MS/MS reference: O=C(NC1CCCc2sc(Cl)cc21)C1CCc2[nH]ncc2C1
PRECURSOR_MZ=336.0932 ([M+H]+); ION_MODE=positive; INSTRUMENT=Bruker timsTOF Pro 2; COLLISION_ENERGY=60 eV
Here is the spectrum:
91.0554|0.21; 94.0662|0.05; 102.0475|0.03; 121.0112|0.02; 121.0768|0.18; 130.9721|0.10; 134.0199|0.09; 135.0269|0.91; 136.0346|1.00; 137.0161|0.06; 138.0234|0.02; 168.9880|0.03; 171.0039|0.38
